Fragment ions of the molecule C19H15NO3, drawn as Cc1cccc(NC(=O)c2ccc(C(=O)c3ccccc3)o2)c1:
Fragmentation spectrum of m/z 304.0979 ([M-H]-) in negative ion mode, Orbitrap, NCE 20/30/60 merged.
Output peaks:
101.039 999
127.055 458
171.045 552
304.099 221
